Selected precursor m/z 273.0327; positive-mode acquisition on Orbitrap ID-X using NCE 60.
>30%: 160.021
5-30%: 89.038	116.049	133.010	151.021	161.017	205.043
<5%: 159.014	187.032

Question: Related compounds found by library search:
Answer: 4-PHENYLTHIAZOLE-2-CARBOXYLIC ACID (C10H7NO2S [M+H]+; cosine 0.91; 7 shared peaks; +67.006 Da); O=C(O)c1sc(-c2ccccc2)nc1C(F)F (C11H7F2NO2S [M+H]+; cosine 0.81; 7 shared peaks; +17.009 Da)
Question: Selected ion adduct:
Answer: [M+H]+
Question: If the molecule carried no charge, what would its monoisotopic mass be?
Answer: 272.0256
Question: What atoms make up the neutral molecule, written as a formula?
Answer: C13H8N2O3S
Question: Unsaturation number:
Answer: 11
Question: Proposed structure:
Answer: O=C(O)c1cnc2scc(-c3ccccc3)n2c1=O
